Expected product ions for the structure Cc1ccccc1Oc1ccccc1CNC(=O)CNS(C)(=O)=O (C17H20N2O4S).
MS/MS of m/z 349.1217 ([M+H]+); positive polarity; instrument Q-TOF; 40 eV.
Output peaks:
strong (>30%): 154.0775 [C12H10+] 169.1020 [C13H13+] 182.0734 [C13H10O+] 197.0980
medium (5-30%): 91.0543 [C7H7+] 153.0718 167.0849 179.0828 [C9H11N2O2+] 179.0878 181.0613 181.0656 [C13H9O+] 197.0937
weak (<5%): 72.0467 [C3H6NO+] 108.0125 [C2H6NO2S+] 123.0278 124.0547 155.0876 174.1065 178.0775 [C14H10+] 195.0811 [C14H11O+]
Collision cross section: 258.0
